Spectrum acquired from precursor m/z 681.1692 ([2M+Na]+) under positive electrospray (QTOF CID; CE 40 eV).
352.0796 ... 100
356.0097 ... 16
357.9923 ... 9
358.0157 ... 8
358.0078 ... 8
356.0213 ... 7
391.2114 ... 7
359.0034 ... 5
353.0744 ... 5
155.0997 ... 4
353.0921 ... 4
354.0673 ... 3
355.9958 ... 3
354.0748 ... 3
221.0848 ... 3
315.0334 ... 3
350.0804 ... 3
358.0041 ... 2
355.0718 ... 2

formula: C15H17F2NO3S
